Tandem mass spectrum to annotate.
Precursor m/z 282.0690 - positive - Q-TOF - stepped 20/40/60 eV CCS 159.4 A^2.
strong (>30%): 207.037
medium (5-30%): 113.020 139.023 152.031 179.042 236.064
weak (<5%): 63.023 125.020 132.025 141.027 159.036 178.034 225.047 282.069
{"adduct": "[M+H]+", "neutral_losses": "CH2O2 (formic acid (or H2O + CO)) to 236.064, C2H5NO2 (glycine) to 207.037", "formula": "C12H9F2N3O3", "name": "2-{[1-(2,6-difluorophenyl)-1H-pyrazol-3-yl]formamido}acetic acid", "smiles": "O=C(O)CNC(=O)c1ccn(-c2c(F)cccc2F)n1"}
